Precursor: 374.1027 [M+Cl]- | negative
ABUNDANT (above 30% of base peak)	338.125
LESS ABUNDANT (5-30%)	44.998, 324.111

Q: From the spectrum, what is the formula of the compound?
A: C17H17N5O3
Q: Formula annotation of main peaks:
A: 338.125 C17H16N5O3-; 324.111 C16H14N5O3-
Q: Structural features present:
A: amide, methoxy, benzene ring
Q: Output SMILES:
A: O(C)c1c(OC)cccc1C(=O)Nc1ccc(C)c(-n2cnnn2)c1
Q: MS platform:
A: Orbitrap ID-X
Q: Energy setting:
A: NCE 15
